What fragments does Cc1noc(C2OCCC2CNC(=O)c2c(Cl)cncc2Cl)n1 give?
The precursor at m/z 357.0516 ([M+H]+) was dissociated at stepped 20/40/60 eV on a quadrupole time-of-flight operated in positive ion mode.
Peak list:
83.0500	1.00 (C5H7O+)
109.9800	0.03 (C5HClN+)
118.9458	0.02
145.9564	0.10 (C5H2Cl2N+)
155.0819	0.05 (C7H11N2O2+)
167.0821	0.14 (C8H11N2O2+)
173.9517	0.27 (C6H2Cl2NO+)
202.9784	0.04 (C7H5Cl2N2O+)
273.0200	0.22 (C11H11Cl2N2O2+)
357.0521	0.83 (C14H15Cl2N4O3+)
CCS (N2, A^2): 175.1
